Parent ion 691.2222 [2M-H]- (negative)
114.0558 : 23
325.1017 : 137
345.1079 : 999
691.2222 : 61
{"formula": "C15H17F3N2O4", "precursor_ion": "C30H33F6N4O8-", "smiles": "COc1ccc(C(NC(=O)NC2CC(C(=O)O)C2)C(F)(F)F)cc1", "instrument": "Bruker timsTOF Pro 2", "collision_energy": "20 eV", "ccs": "244.4"}
